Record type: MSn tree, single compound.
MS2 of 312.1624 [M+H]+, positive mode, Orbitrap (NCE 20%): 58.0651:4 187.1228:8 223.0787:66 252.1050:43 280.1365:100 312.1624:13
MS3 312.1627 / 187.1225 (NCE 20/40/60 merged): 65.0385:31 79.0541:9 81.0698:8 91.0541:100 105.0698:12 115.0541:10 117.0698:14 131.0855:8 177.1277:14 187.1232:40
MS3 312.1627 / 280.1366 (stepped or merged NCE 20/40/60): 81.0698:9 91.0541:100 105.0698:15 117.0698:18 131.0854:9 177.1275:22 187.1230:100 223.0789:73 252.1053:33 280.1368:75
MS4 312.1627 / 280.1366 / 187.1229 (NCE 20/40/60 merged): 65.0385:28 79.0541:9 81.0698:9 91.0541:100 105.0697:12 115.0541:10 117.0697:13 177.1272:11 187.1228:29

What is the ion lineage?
C16H26NO3S+, minus CH4O gives C15H22NO2S+
{"formula": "C16H25NO3S", "smiles": "COCCCNS(=O)(=O)c1ccc(C2CCCCC2)cc1"}
